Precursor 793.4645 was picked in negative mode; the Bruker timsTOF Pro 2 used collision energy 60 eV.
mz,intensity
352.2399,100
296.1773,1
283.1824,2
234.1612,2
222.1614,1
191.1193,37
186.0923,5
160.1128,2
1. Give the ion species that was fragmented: [2M-H]-
2. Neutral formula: C23H31N3O3
3. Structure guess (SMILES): Cc1nn(CC(C)C)c(C)c1CC(=O)N1CCC(C(=O)O)(c2ccccc2)CC1
